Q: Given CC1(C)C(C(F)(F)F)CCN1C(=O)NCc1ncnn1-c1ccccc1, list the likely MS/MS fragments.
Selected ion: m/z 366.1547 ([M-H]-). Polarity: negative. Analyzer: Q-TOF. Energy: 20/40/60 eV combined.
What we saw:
117.0461  100
126.0730  7
144.0564  9 [C8H6N3-]
172.0515  12
199.0628  37 [C10H7N4O-]
306.1360  7 [C17H16N5O-]
346.1506  3 [C17H18F2N5O-]
366.1547  76 [C17H19F3N5O-]
Ion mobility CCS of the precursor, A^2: 179.3
